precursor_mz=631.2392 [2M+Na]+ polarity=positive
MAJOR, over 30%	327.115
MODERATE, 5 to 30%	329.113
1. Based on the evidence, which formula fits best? C16H20N2O2S
2. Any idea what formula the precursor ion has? C32H40N4NaO4S2+
3. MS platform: Bruker timsTOF Pro 2
4. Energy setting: stepped 20/40/60 eV
5. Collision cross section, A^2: 245.6
